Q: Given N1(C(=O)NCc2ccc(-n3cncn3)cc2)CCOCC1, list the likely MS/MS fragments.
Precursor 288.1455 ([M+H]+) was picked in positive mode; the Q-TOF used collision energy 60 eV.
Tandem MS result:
DOMINANT: 131.061 [C8H7N2+]	159.080	89.039 [C7H5+]	132.068 [C8H8N2+]	201.078 [C10H9N4O+]
INTERMEDIATE: 118.053 [C7H6N2+]	77.038 [C6H5+]	104.049 [C7H6N+]
Ion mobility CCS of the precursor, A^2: 180.7
